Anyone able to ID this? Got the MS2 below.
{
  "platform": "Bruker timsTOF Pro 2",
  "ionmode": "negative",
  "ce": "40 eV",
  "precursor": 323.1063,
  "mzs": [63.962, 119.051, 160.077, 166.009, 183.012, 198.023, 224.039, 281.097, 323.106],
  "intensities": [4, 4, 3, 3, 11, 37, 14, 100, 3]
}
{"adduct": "[M-H]-", "formula": "C15H20N2O4S", "smiles": "CC(=O)N1CCC(NS(=O)(=O)c2ccc3c(c2)CCO3)CC1", "name": "N-(1-acetylpiperidin-4-yl)-2,3-dihydro-1-benzofuran-5-sulfonamide"}
